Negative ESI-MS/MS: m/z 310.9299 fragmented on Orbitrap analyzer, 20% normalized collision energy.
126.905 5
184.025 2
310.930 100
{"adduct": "[M-H]-", "formula": "C8H4F3IN2", "smiles": "FC(F)(F)c1ccc2c(I)[nH]nc2c1"}
